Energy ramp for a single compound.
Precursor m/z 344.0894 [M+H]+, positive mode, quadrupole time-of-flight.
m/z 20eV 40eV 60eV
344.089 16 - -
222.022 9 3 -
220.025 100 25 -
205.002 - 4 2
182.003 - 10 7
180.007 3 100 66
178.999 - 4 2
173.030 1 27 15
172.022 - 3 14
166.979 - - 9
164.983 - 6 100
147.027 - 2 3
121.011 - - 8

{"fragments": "220.025 C11H10NS2+; 173.030 C10H7NS+; 172.022 C10H6NS+", "formula": "C17H17N3OS2", "smiles": "CSc1ccc(-c2csc(Cn3c(C)cc(C)nc3=O)n2)cc1"}
